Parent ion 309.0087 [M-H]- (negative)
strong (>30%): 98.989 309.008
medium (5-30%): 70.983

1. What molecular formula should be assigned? C12H8F2N4S2
2. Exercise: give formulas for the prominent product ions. 98.989 C2HN3S-
3. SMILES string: Fc1cccc(F)c1-c1csc(CSc2nnc[nH]2)n1
4. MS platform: Bruker timsTOF Pro 2
5. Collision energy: stepped 20/40/60 eV
6. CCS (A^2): 170.0
